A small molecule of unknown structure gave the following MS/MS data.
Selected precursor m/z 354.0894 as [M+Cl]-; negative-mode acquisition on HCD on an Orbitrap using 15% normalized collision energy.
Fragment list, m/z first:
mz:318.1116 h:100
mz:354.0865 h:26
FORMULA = C15H18ClN5O
GROUPS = amide, benzene ring, aryl chloride
SMILES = O=C(NCc1nnnn1C1CCCCC1)c1ccccc1Cl
